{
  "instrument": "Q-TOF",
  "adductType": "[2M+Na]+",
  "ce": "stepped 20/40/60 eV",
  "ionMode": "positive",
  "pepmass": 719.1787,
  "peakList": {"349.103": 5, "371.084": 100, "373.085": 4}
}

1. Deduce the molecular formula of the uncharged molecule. C17H17FN2O3S
